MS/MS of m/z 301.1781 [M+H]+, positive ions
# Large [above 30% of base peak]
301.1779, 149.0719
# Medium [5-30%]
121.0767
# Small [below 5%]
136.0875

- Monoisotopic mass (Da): 300.1699
- Formula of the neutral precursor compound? C15H20N6O
- Substructure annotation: amide; pyrazole
- In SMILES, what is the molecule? Cc1nnc(CNC(=O)c2cnn(C)c2C2CC2)n1C1CC1
- MS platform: Bruker timsTOF Pro 2
- Energy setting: 20 eV
